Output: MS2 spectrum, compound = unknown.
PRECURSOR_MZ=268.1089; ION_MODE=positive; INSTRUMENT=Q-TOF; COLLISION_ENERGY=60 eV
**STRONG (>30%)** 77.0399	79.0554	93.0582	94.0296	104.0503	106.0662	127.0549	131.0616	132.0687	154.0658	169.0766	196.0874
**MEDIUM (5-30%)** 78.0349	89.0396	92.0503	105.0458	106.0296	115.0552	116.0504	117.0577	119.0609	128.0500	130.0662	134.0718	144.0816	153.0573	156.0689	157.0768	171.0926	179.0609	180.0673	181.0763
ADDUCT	[M+H]+
FORMULA	C15H13N3O2
GROUPS	amide, benzene ring, furan, pyrazole
SMILES	c1cocc1-c1cc(NC(C)=O)n(-c2ccccc2)n1
